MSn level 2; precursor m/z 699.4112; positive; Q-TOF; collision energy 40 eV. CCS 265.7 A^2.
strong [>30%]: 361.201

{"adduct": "[2M+Na]+", "formula": "C20H26N4O", "precursor_ion": "C40H52N8NaO2+", "fragments": "361.201 C20H26N4NaO+"}
